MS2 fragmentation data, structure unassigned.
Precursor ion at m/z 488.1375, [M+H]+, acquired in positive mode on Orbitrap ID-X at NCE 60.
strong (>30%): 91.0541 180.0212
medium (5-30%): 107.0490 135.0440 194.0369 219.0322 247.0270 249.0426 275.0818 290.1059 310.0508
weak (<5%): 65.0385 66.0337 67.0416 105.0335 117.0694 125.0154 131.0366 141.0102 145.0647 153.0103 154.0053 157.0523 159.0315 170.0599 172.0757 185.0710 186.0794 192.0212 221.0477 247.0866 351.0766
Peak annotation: 249.0426 C12H10ClN2O2+, 247.0270 C12H8ClN2O2+, 219.0322 C11H8ClN2O+, 141.0102 C7H6ClO+, 135.0440 C8H7O2+, 107.0490 C7H7O+, 91.0541 C7H7+, 65.0385 C5H5+. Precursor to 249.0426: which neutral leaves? C15H13NO2. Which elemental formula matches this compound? C27H22ClN3O4. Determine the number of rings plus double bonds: 18. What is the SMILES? Cn1nc(C(=O)N(Cc2ccccc2)Cc2ccc(C(=O)O)cc2)c2c1-c1cc(Cl)ccc1OC2. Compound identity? Nidufexor.
